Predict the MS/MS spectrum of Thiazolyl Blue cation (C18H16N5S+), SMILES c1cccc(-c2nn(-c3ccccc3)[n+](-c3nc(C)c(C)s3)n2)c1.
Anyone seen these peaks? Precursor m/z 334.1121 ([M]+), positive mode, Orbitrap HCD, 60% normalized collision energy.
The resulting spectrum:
{"mz": [51.0228, 53.0384, 58.9948, 77.0384, 85.0104, 95.0489, 105.0445, 127.0323], "h": [8, 11, 22, 59, 11, 100, 16, 9], "label": ["", "", "", "C6H5+", "", "", "", ""]}
